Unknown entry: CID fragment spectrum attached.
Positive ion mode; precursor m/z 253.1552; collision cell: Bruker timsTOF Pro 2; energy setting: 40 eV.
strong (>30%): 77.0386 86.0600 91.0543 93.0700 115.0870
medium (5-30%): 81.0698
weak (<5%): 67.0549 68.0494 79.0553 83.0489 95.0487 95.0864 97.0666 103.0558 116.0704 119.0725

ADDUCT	[M+H]+
FORMULA	C13H20N2O3
NAME	N-methyl-1-{6-oxaspiro[2.5]octane-1-carbonyl}azetidine-3-carboxamide
SMILES	N(C)C(=O)C1CN(C(=O)C2CC23CCOCC3)C1
